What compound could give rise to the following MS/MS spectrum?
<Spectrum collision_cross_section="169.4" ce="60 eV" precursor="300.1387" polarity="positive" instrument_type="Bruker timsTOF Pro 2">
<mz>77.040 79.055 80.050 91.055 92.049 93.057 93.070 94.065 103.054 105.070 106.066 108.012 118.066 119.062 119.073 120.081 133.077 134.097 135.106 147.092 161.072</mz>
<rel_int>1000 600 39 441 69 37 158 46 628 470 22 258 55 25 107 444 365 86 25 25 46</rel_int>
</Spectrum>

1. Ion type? [M+H]+
2. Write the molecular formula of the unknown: C13H21N3O3S
3. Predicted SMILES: CCc1cccc(NC(=O)CN(C)S(=O)(=O)N(C)C)c1
4. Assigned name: 2-[(dimethylsulfamoyl)(methyl)amino]-N-(3-ethylphenyl)acetamide
